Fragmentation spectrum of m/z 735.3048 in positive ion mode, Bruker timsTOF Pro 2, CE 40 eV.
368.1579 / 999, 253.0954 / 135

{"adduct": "[2M+H]+", "neutral_mass": "367.1508", "formula": "C18H20F3N3O2", "fragments": "368.1579 C18H21F3N3O2+", "rdbe": "9", "smiles": "Cc1cc(C)n(-c2ccc(CNC(=O)C3CCCO3)c(C(F)(F)F)c2)n1"}
